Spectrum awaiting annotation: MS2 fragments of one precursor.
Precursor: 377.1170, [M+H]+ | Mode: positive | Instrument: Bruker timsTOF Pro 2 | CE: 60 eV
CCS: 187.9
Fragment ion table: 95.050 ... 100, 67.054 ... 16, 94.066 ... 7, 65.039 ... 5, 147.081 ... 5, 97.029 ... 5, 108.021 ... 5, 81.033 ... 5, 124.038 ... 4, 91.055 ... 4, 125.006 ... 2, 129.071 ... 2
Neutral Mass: 376.1093
Fragments: 95.050 C6H7O+; 94.066 C6H8N+; 67.054 C5H7+
Formula: C18H20N2O5S
Rdbe: 10
Smiles: NC(=O)C1CCCC1NC(=O)c1ccc(CS(=O)(=O)c2ccccc2)o1
